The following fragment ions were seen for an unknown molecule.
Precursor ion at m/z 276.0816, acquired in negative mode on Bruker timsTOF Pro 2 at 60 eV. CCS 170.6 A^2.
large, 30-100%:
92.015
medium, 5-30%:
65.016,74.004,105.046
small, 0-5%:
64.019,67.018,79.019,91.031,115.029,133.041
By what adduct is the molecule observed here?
[M-H]-
Formula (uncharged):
C13H15N3O2S
What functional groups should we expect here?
amide, thioether, furan, pyrazole
Top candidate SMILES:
O=C(NC1CCSCC1)c1cc(-c2ccco2)[nH]n1
